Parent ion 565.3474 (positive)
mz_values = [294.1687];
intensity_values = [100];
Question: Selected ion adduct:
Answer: [2M+Na]+
Question: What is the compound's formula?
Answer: C14H25NO4
Question: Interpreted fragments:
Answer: 294.1687 C14H25NNaO4+
Question: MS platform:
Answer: Bruker timsTOF Pro 2
Question: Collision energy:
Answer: 20 eV
Question: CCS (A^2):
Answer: 255.1
